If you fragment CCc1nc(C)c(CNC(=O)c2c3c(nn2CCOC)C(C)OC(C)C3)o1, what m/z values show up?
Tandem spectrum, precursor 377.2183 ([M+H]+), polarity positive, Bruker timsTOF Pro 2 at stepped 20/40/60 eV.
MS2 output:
124.077 999
377.219 466
237.125 323
254.151 110
266.151 110
112.077 79
193.098 59
133.077 55
302.187 51
161.072 45
222.124 36
359.208 31
Collision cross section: 198.8
